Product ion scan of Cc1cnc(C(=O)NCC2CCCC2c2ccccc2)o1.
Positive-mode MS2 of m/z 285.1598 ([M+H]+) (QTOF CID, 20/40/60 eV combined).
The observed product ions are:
**DOMINANT** 91.0551 [C7H7+] 285.1606 [C17H21N2O2+] 127.0509 [C5H7N2O2+] 84.0453 [C4H6NO+]
**INTERMEDIATE** 110.0244 [C5H4NO2+] 117.0706 [C9H9+] 81.0709 [C6H9+] 159.1177 [C12H15+] 115.0550 [C9H7+]
**MINOR** 79.0552 [C6H7+] 139.0511 [C6H7N2O2+] 105.0704 [C8H9+]
